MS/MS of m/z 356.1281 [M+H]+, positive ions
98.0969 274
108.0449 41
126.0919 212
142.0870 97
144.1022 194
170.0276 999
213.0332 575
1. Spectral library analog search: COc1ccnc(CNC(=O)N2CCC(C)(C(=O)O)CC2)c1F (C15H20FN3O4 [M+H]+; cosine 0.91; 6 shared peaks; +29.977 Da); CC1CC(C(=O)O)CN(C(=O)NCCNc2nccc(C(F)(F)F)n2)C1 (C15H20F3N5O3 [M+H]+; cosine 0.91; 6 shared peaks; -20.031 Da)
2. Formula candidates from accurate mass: C23H17NO3 (-0.1 ppm), C15H21N3O5S (+1.8 ppm), C11H21N3O10 (-5.3 ppm), C12H22ClF4NO4 (+9.8 ppm); 82 CHNOPSFCl formulas within 10 ppm
3. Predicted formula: C15H21N3O5S
4. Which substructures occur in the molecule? carboxylic acid; sulfone; urea; pyridine; piperidine
5. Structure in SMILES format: CC1CCN(C(=O)NCc2ncccc2S(C)(=O)=O)CC1C(=O)O
6. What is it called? 1-{[(3-methanesulfonylpyridin-2-yl)methyl]carbamoyl}-4-methylpiperidine-3-carboxylic acid
7. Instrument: Bruker timsTOF Pro 2
8. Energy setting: 40 eV
9. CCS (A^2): 177.0
